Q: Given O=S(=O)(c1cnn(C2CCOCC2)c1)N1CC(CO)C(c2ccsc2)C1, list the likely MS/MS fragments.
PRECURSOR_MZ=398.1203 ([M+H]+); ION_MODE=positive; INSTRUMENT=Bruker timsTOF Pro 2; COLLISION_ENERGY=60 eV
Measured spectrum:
Intense (above 30% of base peak): 130.992 97.012. Moderate (5-30%): 115.055 123.027 137.043 215.051 83.050 134.019.
Ion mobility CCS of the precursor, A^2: 193.9
